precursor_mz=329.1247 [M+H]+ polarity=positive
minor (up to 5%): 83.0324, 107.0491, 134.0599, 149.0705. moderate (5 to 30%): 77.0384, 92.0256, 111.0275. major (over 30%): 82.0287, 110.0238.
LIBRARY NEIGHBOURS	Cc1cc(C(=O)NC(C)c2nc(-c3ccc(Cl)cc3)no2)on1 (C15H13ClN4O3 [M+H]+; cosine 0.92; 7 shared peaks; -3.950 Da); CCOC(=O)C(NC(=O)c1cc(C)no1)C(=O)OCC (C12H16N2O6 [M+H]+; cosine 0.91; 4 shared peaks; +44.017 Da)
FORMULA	C16H16N4O4
FRAGMENTS	110.0238 C5H4NO2+, 107.0491 C7H7O+, 92.0256 C4H2N3+, 82.0287 C4H4NO+, 77.0384 C6H5+
SMILES	c1(-c2cccc(OC)c2)noc(C(C)NC(=O)c2cc(C)no2)n1
NAME	N-{1-[3-(3-methoxyphenyl)-1,2,4-oxadiazol-5-yl]ethyl}-3-methyl-1,2-oxazole-5-carboxamide
INSTRUMENT	Bruker timsTOF Pro 2
COLLISION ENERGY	60 eV
CCS	180.0
